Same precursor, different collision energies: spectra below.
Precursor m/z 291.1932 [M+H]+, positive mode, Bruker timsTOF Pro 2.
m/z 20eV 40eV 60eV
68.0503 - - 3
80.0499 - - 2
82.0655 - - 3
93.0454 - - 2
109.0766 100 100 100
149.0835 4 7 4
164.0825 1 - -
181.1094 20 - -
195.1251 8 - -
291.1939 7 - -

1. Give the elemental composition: C14H22N6O
2. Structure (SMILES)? COC1CC(c2nc(C)n[nH]2)N(Cc2cnn(C)c2C)C1
